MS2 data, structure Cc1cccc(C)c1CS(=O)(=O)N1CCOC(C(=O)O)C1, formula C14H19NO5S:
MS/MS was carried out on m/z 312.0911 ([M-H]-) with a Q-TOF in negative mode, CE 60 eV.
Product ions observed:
        mass        Abund          Ion
     63.9616           16         O2S-
     64.9703            4        HO2S-
     75.9828            2
     75.9855           14      CH2NOS-
     91.9801            4     CH2NO2S-
    105.9962           14    C2H4NO2S-
    130.0157            2
    130.0506          100     C5H8NO3-
CCS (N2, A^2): 179.4
